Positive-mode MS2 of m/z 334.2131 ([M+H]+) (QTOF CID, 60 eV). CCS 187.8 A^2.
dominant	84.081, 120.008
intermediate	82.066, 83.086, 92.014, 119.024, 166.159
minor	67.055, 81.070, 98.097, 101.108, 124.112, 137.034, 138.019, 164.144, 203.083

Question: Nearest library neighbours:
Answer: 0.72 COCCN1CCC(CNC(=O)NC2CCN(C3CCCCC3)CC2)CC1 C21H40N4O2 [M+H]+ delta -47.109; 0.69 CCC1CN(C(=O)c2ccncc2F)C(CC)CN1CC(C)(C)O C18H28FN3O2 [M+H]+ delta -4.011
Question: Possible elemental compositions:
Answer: C18H27N3O3 (+1.7 ppm), C12H28N7O2P (+4.8 ppm), C18H30ClF2N (+7.0 ppm), C14H23N9O (+9.8 ppm); 18 CHNOPSFCl formulas within 10 ppm
Question: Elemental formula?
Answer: C18H27N3O3
Question: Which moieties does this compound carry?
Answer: ester; amide; methoxy; tertiary amine; piperidine
Question: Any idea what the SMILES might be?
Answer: COC(=O)c1ccc(C(=O)NC2CCN(C3CCCCC3)CC2)[nH]1
